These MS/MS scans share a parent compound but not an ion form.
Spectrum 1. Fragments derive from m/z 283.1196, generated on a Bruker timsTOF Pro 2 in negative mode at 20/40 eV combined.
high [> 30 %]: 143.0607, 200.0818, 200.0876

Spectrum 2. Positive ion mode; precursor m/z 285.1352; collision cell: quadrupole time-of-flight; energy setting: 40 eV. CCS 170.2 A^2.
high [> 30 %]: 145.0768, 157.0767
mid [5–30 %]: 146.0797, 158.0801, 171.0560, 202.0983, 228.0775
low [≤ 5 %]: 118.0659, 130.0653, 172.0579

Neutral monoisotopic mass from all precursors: 284.1269 from 283.1196 as [M-H]-, 284.1279 from 285.1352 as [M+H]+.
{"formula": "C15H16N4O2", "fragments": "from the [M-H]- precursor, 200.0818 C11H10N3O-; 143.0607 C9H7N2-", "smiles": "c1c(NC(=O)CNC(=O)NC2CC2)cnc2ccccc12"}
